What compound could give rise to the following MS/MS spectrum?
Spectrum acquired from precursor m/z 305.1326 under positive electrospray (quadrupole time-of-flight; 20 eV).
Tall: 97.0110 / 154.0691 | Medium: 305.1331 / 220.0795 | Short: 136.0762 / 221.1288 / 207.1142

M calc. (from [M+H]+): 305.1326 - 1.0073 = 304.1253 Da
10 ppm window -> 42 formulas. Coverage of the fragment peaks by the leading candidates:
C9H20N8S2 +0.3 ppm, 100%
C16H20N2O2S +2.5 ppm, 100%
C11H21ClN6S +5.4 ppm, 100%
C13H18F2N2O4 +6.1 ppm, 100%
C16H20N2O2S or C9H20N8S2? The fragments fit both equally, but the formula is C16H20N2O2S (+2.5 ppm, RDBE 8).
Main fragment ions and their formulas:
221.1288 C12H17N2O2+, loss of C4H4S
154.0691 C8H12NS+, loss of C8H9NO2
136.0762 C8H10NO+, loss of C8H11NOS
97.0110 C5H5S+, loss of C11H16N2O2
Assign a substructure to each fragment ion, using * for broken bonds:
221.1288 *CN(C)C(C)C(=O)Nc1ccccc1OC
154.0691 *C(C)N(C)Cc1cccs1
97.0110 *Cc1cccs1
Verdict: c1cccc(OC)c1NC(=O)C(C)N(C)Cc1cccs1 (formula C16H20N2O2S).
Similar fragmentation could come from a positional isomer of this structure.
